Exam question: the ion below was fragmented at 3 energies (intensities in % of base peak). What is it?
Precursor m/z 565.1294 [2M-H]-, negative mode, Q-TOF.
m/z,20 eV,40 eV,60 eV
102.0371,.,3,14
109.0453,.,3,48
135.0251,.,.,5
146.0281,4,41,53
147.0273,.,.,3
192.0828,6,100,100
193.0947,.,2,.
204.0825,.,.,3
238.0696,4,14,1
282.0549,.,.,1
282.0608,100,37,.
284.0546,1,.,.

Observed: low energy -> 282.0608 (C13H13FNO3S-) base peak; high energy -> 192.0828 (C11H11FNO-) base peak.
{"formula": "C13H14FNO3S", "smiles": "C1(NC(=O)Cc2ccc(F)cc2)(C(=O)O)CCSC1"}
